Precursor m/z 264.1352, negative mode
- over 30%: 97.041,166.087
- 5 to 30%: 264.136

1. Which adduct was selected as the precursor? [M-H]-
2. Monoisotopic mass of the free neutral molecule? 265.1426
3. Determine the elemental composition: C13H19N3O3
4. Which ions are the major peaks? 166.087 C9H12NO2-, 97.041 C4H5N2O-
5. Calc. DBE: 6
6. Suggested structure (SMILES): o1nc(C)cc1NC(=O)NCC1(O)CC2CCC1C2
7. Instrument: Bruker timsTOF Pro 2
8. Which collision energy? 20 eV
9. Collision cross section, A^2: 166.7
